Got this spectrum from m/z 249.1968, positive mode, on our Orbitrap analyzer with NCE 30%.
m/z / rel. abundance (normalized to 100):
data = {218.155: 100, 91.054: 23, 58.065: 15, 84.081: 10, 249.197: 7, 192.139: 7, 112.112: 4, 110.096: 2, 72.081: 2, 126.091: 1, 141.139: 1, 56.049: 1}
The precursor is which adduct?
[M+H]+
Formulas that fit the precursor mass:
C12H25FN2O2 (-1.9 ppm), C15H24N2O (+2.7 ppm), C13H29O2P (-4.0 ppm); 4 CHNOPSFCl formulas within 5 ppm
From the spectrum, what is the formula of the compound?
C15H24N2O
Predicted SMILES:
CNCCN1CCC(OCc2ccccc2)CC1
